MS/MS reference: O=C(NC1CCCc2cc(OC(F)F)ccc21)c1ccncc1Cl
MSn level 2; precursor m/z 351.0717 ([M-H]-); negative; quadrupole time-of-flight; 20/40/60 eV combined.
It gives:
mz,intensity
111.996,793
155.002,57
157.047,999
210.074,135
238.069,586
351.073,912
